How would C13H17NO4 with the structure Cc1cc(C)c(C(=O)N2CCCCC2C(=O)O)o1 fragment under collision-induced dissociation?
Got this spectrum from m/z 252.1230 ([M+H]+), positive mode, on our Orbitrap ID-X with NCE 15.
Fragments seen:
SHORT (below 5%): 128.070 234.113 | MEDIUM (5-30%): 252.123 | TALL (above 30% of base peak): 84.081 123.044 206.118
